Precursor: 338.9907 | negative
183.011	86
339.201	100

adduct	[M+Cl]-
neutral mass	304.0211
formula	C14H13BrN2O
instrument	Orbitrap ID-X
collision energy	merged NCE 20/60
